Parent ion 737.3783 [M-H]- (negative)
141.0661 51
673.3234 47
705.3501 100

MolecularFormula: C40H50N8O6. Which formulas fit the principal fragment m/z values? 705.3501 C39H45N8O5-, 673.3234 C38H41N8O4-. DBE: 20. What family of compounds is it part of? Amino acids, peptides, and analogues. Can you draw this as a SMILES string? COC(=O)NC(C(=O)N1CCCC1c1ncc(-c2ccc(-c3ccc(-c4cnc(C5CCCN5C(=O)C(NC(=O)OC)C(C)C)[nH]4)cc3)cc2)[nH]1)C(C)C. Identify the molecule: Daclatasvir. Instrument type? Orbitrap ID-X. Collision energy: 20% (normalized).
